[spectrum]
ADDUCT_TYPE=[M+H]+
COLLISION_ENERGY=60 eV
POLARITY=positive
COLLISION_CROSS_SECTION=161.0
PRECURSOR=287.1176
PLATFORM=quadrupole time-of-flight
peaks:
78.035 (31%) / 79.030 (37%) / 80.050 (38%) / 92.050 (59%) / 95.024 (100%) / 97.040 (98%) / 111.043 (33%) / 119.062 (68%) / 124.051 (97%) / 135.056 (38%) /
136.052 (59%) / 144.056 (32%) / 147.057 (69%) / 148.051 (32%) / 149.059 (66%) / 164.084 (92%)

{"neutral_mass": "286.1100", "formula": "C11H18N4O3S", "precursor_ion": "C11H19N4O3S+", "fragments": "147.057 C8H7N2O+; 136.052 C6H6N3O+; 135.056 C7H7N2O+; 124.051 C5H6N3O+; 119.062 C7H7N2+; 97.040 C4H5N2O+; 95.024 C4H3N2O+; 79.030 C4H3N2+", "groups": "sulfonamide; pyrrolidine", "smiles": "C1CN(c2nccnc2OCC)CC1S(=O)(=O)NC"}
